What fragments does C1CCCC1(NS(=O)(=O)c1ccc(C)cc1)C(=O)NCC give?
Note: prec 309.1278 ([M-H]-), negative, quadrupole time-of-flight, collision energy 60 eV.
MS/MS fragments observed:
intense, > 30 %: 106.067	170.028
moderate, 5–30 %: 78.974	79.982	63.963	91.056	104.050	155.018	107.050	77.965
Ion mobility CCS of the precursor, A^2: 174.1
